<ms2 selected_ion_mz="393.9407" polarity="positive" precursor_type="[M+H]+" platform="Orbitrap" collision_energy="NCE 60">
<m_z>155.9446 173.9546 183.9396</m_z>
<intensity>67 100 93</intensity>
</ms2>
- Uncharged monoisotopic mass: 392.9338
- Precursor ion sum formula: C15H10BrClN3OS+
- Top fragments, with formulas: 183.9396 C6H3BrNO+, 155.9446 C5H3BrN+
- formula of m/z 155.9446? C5H3BrN+
- The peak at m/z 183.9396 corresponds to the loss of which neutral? C9H7ClN2S
- What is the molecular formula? C15H9BrClN3OS
- What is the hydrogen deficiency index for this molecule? 12
- Functional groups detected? amide, benzene ring, pyridine, thiazole, aryl chloride, aryl bromide
- Putative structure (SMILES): O=C(Nc1nc(-c2ccc(Cl)cc2)cs1)c1cncc(Br)c1
